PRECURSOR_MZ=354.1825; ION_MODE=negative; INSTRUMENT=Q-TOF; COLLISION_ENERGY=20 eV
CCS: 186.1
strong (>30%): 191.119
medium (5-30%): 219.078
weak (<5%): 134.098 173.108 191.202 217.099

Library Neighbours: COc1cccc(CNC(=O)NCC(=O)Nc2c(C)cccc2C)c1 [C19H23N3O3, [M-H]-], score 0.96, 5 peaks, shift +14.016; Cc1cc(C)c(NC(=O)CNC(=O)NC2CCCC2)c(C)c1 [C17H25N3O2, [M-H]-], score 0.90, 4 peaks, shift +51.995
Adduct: [M-H]-
Formula: C20H25N3O3
Smiles: COc1cccc(CNC(=O)NCC(=O)Nc2c(C)cc(C)cc2C)c1
